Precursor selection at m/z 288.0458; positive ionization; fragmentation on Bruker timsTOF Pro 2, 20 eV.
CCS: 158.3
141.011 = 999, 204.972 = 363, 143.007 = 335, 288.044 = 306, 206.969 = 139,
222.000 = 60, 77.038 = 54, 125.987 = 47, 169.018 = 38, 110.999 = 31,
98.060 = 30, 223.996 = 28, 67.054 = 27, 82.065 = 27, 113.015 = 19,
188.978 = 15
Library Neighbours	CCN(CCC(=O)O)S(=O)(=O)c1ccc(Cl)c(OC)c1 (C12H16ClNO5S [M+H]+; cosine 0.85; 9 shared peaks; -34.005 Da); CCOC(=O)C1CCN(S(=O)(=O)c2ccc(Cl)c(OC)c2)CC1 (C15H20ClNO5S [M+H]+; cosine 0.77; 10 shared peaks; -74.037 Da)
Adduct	[M+H-CH3OH]+
Formula	C13H18ClNO4S
Precursor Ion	C12H15ClNO3S+
Smiles	COCC1CCC1NS(=O)(=O)c1cc(OC)ccc1Cl
